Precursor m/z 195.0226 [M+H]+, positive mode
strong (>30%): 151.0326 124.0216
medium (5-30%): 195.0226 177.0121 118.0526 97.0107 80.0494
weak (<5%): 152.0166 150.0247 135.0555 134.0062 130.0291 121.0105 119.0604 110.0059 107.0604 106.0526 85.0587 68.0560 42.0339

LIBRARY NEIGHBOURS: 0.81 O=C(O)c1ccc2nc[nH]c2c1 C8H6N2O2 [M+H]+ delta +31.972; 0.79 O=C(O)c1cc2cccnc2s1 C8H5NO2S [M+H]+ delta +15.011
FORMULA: C8H6N2O2S
FRAGMENTS: 177.0121 C8H5N2OS+, 151.0326 C7H7N2S+
SMILES: O=C(O)c1ccc(-c2ccn[nH]2)s1
INSTRUMENT: Orbitrap ID-X
COLLISION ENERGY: NCE 30%
